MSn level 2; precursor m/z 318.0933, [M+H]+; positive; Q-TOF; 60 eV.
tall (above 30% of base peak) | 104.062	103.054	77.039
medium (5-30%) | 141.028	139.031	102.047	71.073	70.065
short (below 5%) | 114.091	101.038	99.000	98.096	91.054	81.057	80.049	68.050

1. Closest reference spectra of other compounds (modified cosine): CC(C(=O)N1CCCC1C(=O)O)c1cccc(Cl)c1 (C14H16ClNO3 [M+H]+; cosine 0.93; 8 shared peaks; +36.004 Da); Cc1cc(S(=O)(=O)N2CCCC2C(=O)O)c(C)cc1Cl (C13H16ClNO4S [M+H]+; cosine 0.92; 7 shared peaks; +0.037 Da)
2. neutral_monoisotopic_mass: 317.0852
3. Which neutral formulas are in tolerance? C11H15N3O8 (+0.3 ppm), C14H20ClNO3S (+2.5 ppm), C14H14F3NO4 (-4.6 ppm); 58 CHNOPSFCl formulas within 10 ppm
4. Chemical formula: C14H20ClNO3S
5. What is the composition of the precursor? C14H21ClNO3S+
6. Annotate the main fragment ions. 104.062 C8H8+, 103.054 C8H7+, 77.039 C6H5+
7. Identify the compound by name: 4-(4-chloro-2,5-dimethylbenzenesulfonyl)-2,6-dimethylmorpholine
8. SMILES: Cc1cc(S(=O)(=O)N2CC(C)OC(C)C2)c(C)cc1Cl
